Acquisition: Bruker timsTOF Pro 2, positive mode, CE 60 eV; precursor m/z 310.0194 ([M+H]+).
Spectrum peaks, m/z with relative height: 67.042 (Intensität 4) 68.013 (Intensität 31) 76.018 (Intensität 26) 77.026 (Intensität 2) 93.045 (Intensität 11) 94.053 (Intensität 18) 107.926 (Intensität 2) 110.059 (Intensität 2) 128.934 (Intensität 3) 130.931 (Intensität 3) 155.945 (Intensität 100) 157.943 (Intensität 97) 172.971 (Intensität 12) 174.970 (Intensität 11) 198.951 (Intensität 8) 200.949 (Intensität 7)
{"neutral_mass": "309.0113", "precursor_ion": "C12H13BrN3O2+", "fragments": "172.971 C5H6BrN2+; 155.945 C5H3BrN+; 94.053 C5H6N2+; 76.018 C5H2N+; 68.013 C3H2NO+", "formula": "C12H12BrN3O2", "smiles": "CC(C)c1cc(C(=O)Nc2ncccc2Br)on1"}
